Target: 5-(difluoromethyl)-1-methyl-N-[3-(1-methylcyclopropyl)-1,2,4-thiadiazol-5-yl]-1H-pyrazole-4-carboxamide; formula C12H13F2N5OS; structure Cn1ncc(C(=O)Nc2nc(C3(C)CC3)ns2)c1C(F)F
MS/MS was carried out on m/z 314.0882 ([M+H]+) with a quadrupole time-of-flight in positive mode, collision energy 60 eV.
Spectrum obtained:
{"MZ": [83.029,84.025,109.040,111.035,119.025,131.042,134.035,139.031,159.037], "i": [4,6,13,5,12,9,3,11,100], "annotation": ["","","C5H5N2O+","C5H4FN2+","C6H3N2O+","C5H5F2N2+","C6H4N3O+","C6H4FN2O+","C6H5F2N2O+"]}
Collision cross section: 168.3
